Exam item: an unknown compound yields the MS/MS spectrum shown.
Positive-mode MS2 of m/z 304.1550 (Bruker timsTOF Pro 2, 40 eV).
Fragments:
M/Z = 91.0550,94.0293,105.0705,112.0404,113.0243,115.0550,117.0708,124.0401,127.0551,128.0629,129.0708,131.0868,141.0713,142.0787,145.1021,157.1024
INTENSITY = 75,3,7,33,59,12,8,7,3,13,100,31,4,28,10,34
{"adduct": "[M+H]+", "formula": "C17H21NO4", "smiles": "c1cccc(C2(CNC(=O)C3CC3C(=O)O)CCOCC2)c1"}
